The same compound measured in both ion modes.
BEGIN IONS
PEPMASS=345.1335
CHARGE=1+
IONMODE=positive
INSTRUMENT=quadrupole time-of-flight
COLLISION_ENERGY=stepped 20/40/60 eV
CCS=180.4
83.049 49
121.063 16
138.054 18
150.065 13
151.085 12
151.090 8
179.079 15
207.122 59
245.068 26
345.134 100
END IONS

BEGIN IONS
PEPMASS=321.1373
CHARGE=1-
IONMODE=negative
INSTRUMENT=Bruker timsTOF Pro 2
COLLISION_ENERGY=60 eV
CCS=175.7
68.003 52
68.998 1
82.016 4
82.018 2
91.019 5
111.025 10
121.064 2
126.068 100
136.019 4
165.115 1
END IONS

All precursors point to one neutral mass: 322.1443 from 345.1335 as [M+Na]+, 322.1446 from 321.1373 as [M-H]-.
Formula	C15H19FN4O3
Fragments	from the [M-H]- precursor, 111.025 C6H4FO-; 91.019 C6H3O-; 82.016 C3H2N2O-; 68.003 C2N2O-
Smiles	CN(C)Cc1nc(C(C)(C)NC(=O)c2ccc(F)cc2O)no1
Name	N-(2-{5-[(dimethylamino)methyl]-1,2,4-oxadiazol-3-yl}propan-2-yl)-4-fluoro-2-hydroxybenzamide
